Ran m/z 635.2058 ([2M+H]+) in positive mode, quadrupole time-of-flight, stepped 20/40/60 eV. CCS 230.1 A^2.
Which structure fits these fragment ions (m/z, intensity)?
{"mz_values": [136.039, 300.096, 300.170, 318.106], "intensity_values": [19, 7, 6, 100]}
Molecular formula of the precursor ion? C26H29F6N6O6+. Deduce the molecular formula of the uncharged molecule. C13H14F3N3O3. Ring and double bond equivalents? 7. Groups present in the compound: amide, lactam, pyridine, trifluoromethyl. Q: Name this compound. 4-hydroxy-5-methyl-N-[2-oxo-1-(2,2,2-trifluoroethyl)pyrrolidin-3-yl]pyridine-3-carboxamide. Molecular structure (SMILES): Cc1cncc(C(=O)NC2CCN(CC(F)(F)F)C2=O)c1O.
